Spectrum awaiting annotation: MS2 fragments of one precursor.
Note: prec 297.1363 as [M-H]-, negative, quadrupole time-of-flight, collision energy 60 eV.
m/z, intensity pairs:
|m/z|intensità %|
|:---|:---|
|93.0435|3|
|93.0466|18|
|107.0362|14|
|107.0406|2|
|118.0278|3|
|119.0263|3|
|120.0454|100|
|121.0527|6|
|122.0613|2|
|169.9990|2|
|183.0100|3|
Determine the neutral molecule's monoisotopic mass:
298.1430
PRECURSOR_FORMULA:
C16H17N4O2-
Major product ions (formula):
120.0454 C7H6NO-; 93.0466 C5H5N2-
Calculated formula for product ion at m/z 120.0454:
C7H6NO-
Determine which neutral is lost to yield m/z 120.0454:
C9H11N3O
Determine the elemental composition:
C16H18N4O2
Total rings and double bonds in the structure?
10
Which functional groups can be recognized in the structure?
phenol, aniline nitrogen, urea, benzene ring, pyridine, piperazine
Proposed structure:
c1(NC(=O)N2CCN(c3ccc(O)cc3)CC2)ccncc1
